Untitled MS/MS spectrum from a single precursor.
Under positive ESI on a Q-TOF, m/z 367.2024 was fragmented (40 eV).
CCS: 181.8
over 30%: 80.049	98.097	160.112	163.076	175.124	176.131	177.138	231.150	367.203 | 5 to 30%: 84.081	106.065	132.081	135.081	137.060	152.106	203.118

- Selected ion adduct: [M+H]+
- Neutral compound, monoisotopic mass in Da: 366.1943
- Ion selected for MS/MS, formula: C22H27N2O3+
- Assign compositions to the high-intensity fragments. 231.150 C14H19N2O+; 177.138 C11H17N2+; 176.131 C11H16N2+; 175.124 C11H15N2+; 163.076 C10H11O2+; 160.112 C11H14N+; 98.097 C6H12N+; 80.049 C5H6N+
- Annotation, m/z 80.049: C5H6N+
- Which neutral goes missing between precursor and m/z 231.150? C8H8O2
- Which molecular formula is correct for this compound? C22H26N2O3
- What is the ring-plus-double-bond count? 11
- Present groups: amide; methoxy; benzene ring; pyridine
- Can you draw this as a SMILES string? c1cc(C2CCCCCN2C(=O)C2COc3ccc(OC)cc3C2)ccn1
